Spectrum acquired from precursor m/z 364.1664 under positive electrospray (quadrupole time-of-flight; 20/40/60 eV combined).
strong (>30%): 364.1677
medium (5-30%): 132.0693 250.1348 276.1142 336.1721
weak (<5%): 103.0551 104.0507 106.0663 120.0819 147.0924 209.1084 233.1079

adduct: [M+H]+
neutral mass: 363.1583
precursor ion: C21H22N3O3+
fragments: 336.1721 C20H22N3O2+; 276.1142 C17H14N3O+; 250.1348 C16H16N3+
neutral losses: CO (carbon monoxide) to 336.1721, C4H8O2 (C4H8O2) to 276.1142
formula: C21H21N3O3
rdbe: 13
groups: amide; benzene ring; pyrazole
smiles: Cc1ccccc1-n1nc(-c2ccccc2)cc1NC(=O)C1COCCO1
